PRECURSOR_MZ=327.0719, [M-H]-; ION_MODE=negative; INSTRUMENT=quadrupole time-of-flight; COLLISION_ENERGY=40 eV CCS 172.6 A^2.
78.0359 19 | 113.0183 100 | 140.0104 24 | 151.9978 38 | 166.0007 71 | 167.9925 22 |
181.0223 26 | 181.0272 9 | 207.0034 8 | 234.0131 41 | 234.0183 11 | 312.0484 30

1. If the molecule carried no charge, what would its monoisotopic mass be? 328.0794
2. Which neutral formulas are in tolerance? C16H13FN4OS (-0.7 ppm), C14H16O9 (-0.8 ppm), C10H12F4N4O4 (-0.9 ppm), C16H19ClFO2P (-1.1 ppm), C10H15ClF6N2O (+4.5 ppm); 85 CHNOPSFCl formulas within 10 ppm
3. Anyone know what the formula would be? C16H13FN4OS
4. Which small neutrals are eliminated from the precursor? CH3 (a methyl radical) to 312.0484
5. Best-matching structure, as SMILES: Cn1ccnc1Sc1ccc(F)cc1NC(=O)c1cccnc1
